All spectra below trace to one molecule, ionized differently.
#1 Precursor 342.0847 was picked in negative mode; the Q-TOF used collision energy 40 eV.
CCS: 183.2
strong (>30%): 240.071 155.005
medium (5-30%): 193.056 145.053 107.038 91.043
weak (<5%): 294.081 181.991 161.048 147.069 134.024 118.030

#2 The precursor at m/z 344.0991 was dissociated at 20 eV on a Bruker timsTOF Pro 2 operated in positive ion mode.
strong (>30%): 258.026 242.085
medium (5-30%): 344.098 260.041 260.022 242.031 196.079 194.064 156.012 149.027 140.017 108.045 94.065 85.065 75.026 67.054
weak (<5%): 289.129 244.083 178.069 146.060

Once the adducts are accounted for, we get 343.0920 from 342.0847 as [M-H]-; 343.0918 from 344.0991 as [M+H]+.
Question: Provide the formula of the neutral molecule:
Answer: C15H21NO4S2
Question: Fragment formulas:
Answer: from the [M+H]+ precursor, 258.026 C10H12NO3S2+; 242.085 C11H16NO3S+; 149.027 C5H9O3S+; 140.017 C6H6NOS+; 75.026 C3H7S+
Question: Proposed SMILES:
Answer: CSC(C)C(=O)Nc1ccc(S(=O)(=O)CC2CCCO2)cc1
